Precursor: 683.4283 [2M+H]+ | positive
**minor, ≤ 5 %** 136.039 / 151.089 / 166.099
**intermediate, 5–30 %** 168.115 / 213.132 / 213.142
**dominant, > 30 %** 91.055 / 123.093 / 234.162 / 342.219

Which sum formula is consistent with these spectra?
C20H27N3O2
Assigned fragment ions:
342.219 C20H28N3O2+, 123.093 C7H11N2+, 91.055 C7H7+
Substructure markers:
91.055 = benzyl/tropylium
Deduced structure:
Cc1n[nH]c(C)c1C(C)C(=O)NC1CCCC1OCc1ccccc1
Which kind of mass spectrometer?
Bruker timsTOF Pro 2
Collision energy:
60 eV
CCS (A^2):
264.1
